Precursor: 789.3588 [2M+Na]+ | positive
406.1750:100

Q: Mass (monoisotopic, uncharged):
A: 383.1845
Q: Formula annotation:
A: C21H25N3O4
Q: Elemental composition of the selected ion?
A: C42H50N6NaO8+
Q: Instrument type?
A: Bruker timsTOF Pro 2
Q: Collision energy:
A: 20 eV
Q: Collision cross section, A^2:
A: 267.7
